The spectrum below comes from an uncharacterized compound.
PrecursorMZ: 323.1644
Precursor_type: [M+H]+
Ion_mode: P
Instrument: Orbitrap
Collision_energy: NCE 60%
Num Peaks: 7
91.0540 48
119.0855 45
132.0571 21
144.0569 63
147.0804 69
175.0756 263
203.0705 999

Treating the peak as [M+H]+ leaves a neutral of 323.1644 - 1.0073 = 322.1571 Da.
19 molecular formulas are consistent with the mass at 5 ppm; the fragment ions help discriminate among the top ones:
C21H22O3 +0.7 ppm, 100%
C14H22N6OS -1.4 ppm, 100%
C18H23FO4 -2.8 ppm, 100%
C16H23ClN4O +3.4 ppm, 100%
Fragment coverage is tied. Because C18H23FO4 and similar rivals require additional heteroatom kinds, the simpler C21H22O3 is chosen (+0.7 ppm; RDBE 11).
Key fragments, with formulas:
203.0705 C12H11O3+, loss of C9H12
175.0756 C11H11O2+, loss of C10H12O
147.0804 C10H11O+, loss of C11H12O2
144.0569 C10H8O+, loss of C11H15O2
91.0540 C7H7+, loss of C14H16O3; benzyl/tropylium
Interpreted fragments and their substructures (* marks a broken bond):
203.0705 *Cc1c(C)c2ccc(O*)c(C)c2oc1=O
175.0756 *c1ccc2c(C)c(*)c(=O)oc2c1C
91.0540 *Cc1ccccc1
It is 3-benzyl-7-isopropoxy-4,8-dimethyl-2H-chromen-2-one, C21H22O3; SMILES string Cc1c(Cc2ccccc2)c(=O)oc2c(C)c(OC(C)C)ccc12.
